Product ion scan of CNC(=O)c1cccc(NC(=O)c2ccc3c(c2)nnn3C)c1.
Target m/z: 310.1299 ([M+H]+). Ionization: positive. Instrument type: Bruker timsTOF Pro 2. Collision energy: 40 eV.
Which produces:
strong (>30%): 132.0447 [C8H6NO+] 160.0512 [C8H6N3O+]
medium (5-30%): 104.0496 [C7H6N+] 106.0651 [C7H8N+] 208.0638 251.0926 [C14H11N4O+] 279.0875 [C15H11N4O2+]
weak (<5%): 77.0388 [C6H5+] 78.0340 117.0214 154.0662 182.0588
CCS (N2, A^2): 169.0
